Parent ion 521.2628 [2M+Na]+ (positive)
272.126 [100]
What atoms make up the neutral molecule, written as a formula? C14H19NO3. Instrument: Bruker timsTOF Pro 2. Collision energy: 40 eV. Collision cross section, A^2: 223.6.
